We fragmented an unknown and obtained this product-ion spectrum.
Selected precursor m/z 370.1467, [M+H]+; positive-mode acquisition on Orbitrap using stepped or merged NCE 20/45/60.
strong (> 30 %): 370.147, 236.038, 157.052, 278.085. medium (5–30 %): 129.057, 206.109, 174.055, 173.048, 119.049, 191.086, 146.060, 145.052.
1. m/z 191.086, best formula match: C15H11+
2. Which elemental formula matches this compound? C21H23NO3S
3. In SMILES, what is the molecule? CCCN1CC(c2ccc(S(C)(=O)=O)cc2)=C(c2ccc(C)cc2)C1=O
4. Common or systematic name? Imrecoxib
